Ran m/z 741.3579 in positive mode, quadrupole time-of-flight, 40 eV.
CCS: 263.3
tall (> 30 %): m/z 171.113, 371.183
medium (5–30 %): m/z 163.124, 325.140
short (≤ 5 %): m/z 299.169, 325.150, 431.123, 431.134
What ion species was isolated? [2M+H]+. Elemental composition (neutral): C18H22N6O3. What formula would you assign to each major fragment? 371.183 C18H23N6O3+; 171.113 C8H15N2O2+. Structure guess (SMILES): CCOC(=O)N1CCN(Cc2nnc3n(C)c(=O)c4ccccc4n23)CC1. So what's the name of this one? ethyl 4-({4-methyl-5-oxo-4H,5H-[1,2,4]triazolo[4,3-a]quinazolin-1-yl}methyl)piperazine-1-carboxylate.
